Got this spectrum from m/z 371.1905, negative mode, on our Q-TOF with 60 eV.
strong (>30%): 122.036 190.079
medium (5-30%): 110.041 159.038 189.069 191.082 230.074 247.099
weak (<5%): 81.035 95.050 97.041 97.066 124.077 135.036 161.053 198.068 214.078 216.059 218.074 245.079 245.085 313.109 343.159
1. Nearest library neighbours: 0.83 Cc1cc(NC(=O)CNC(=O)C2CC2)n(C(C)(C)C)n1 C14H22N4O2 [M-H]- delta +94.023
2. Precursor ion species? [M-H]-
3. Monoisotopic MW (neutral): 372.1962
4. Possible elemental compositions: C19H30ClFN2O2 (-0.6 ppm), C20H25FN4O2 (+4.4 ppm), C10H29N8O5P (-5.6 ppm); 61 CHNOPSFCl formulas within 10 ppm
5. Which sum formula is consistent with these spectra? C20H25FN4O2
6. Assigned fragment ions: 230.074 C12H9FN3O-; 218.074 C11H9FN3O-; 190.079 C10H9FN3-; 159.038 C9H4FN2-; 122.036 C5H4N3O-
7. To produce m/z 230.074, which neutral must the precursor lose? C8H15NO
8. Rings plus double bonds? 10
9. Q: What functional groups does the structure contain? amide, alcohol, tertiary amine, benzene ring, pyrrolidine, pyrazole, aryl fluoride
10. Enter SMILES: C1CC(O)C2(CCCC2)N1CC(=O)Nc1cc(C)nn1-c1ccc(F)cc1
